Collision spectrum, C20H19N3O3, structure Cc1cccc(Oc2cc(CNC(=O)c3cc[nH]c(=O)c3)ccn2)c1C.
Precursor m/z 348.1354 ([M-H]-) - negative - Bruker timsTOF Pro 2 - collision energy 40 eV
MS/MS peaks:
ion 121.066: 100; ion 94.030: 46; ion 198.091: 34; ion 253.095: 5; ion 148.028: 5; ion 66.034: 4
